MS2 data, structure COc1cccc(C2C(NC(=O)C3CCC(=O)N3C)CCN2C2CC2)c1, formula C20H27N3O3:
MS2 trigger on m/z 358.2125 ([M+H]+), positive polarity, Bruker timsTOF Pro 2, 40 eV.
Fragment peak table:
m/z 70.0657[113] C4H8N+ | 98.0606[1000] C5H8NO+ | 121.0651[89] C8H9O+ | 144.0574[115] | 147.0799[46] C10H11O+ | 158.0729[38] | 159.0804[197] C11H11O+ | 164.1074[144] C10H14NO+ | 176.1073[42] C11H14NO+ | 201.1152[45] C13H15NO+ | 204.1025[41] C12H14NO2+ | 216.1386[671] C14H18NO+.
